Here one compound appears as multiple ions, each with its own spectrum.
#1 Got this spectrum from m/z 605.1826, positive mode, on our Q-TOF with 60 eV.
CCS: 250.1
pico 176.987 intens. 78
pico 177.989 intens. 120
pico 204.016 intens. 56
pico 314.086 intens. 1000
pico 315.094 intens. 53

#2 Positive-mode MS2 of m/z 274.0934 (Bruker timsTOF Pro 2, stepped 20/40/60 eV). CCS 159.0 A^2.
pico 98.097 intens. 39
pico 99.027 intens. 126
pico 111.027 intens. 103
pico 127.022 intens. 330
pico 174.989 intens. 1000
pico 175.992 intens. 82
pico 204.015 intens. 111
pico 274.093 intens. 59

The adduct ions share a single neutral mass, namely 291.0967 from 605.1826 as [2M+Na]+; 291.0967 from 274.0934 as [M+H-H2O]+.
formula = C12H21NO3S2
fragments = from the [2M+Na]+ precursor, 314.086 C12H21NNaO3S2+, 204.016 C7H10NO2S2+
name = N-(2-hydroxy-3-methylpentyl)-4,5-dimethylthiophene-2-sulfonamide
smiles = CCC(C)C(O)CNS(=O)(=O)c1cc(C)c(C)s1
